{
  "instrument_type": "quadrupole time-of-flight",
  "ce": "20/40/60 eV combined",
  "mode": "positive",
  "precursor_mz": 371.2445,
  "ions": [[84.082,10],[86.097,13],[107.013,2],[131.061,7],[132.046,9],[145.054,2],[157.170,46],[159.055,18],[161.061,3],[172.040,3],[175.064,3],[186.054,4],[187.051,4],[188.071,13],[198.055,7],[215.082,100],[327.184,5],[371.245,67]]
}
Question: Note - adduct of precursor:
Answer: [M+H]+
Question: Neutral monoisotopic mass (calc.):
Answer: 370.2369
Question: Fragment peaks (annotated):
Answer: 215.082 C12H11N2O2+; 159.055 C9H7N2O+; 157.170 C9H21N2+
Question: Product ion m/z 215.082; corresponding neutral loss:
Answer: C9H20N2
Question: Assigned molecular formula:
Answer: C21H30N4O2
Question: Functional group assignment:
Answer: tertiary amine; benzene ring; pyrrolidine; pyrazole
Question: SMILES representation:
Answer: CCN(CC)CC1CCN(Cc2c[nH]nc2-c2ccc3c(c2)OCCO3)C1
